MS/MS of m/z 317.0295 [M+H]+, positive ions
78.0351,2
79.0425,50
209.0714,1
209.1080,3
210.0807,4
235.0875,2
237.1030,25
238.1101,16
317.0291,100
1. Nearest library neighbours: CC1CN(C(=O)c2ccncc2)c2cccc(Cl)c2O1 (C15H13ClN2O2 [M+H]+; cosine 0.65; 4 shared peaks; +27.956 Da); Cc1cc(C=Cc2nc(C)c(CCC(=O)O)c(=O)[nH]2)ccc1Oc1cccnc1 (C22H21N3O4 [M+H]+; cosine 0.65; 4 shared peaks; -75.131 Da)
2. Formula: C15H13BrN2O
3. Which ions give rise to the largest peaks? 238.1101 C15H14N2O+, 237.1030 C15H13N2O+, 210.0807 C13H10N2O+, 209.1080 C14H13N2+, 79.0425 C5H5N+
4. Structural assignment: O=C(Nc1cc2c(cc1Br)CCC2)c1cccnc1
5. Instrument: Bruker timsTOF Pro 2
6. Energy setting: stepped 20/40/60 eV
7. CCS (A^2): 171.7
